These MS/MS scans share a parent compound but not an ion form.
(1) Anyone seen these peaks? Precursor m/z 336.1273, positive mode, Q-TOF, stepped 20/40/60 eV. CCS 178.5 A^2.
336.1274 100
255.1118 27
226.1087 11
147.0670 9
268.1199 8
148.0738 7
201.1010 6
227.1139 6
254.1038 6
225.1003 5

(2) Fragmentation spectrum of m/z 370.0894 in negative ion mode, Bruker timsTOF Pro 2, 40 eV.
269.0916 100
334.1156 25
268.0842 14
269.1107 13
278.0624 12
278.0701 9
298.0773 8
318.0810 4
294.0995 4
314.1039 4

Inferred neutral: 335.1200 from 336.1273 as [M+H]+, 335.1200 from 370.0894 as [M+Cl]-
Formula: C15H15F2N5O2
Fragments: from the [M+Cl]- precursor, 318.0810 C14H10F2N5O2-, 314.1039 C15H13FN5O2-, 294.0995 C15H12N5O2-, 269.0916 C13H11N5O2-, 268.0842 C13H10N5O2-
Smiles: COc1cc(Nc2nc(C)nc3c2cnn3C)ccc1OC(F)F
